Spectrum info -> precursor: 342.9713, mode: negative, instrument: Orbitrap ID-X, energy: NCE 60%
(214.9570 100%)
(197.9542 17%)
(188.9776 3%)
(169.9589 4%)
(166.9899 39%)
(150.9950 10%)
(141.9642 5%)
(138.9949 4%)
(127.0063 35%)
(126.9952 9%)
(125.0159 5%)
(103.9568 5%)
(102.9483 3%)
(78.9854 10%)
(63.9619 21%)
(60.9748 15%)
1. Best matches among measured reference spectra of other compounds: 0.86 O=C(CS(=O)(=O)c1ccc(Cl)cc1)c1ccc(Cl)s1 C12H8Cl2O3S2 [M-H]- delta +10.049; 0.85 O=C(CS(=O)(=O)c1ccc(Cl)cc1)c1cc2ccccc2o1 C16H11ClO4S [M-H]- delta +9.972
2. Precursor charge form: [M-H]-
3. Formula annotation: C13H10Cl2N2O3S
4. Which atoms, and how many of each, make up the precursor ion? C13H9Cl2N2O3S-
5. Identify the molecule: 2-[(4-chlorophenyl)sulfonyl]-N-(5-chloro-2-pyridinyl)acetamide
6. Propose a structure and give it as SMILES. O=C(CS(=O)(=O)c1ccc(Cl)cc1)Nc1ccc(Cl)cn1
